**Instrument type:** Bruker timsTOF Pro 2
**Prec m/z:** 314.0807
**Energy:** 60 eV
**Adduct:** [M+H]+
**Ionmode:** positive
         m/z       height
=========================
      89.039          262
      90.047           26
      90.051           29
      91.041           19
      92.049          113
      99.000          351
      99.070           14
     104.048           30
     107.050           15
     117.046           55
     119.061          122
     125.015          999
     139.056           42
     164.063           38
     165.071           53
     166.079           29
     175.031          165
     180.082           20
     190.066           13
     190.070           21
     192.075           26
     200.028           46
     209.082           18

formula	C15H12ClN5O
smiles	O=C(NCc1ccccc1Cl)c1cccc(-n2cnnn2)c1
